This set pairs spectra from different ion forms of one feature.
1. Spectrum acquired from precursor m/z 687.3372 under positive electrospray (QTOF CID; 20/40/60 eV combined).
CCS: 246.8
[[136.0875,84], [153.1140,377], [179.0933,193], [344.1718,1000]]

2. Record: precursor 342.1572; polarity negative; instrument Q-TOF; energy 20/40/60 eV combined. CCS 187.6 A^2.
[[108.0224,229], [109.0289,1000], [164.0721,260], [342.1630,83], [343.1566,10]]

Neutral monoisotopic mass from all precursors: 343.1650 from 687.3372 as [2M+H]+; 343.1645 from 342.1572 as [M-H]-.
formula: C17H21N5O3
fragments: from the [M-H]- precursor, 164.0721 C9H10NO2-; 109.0289 C6H5O2-
smiles: O=C(NCc1nnc2n1CCCC2)NCC1COc2ccccc2O1
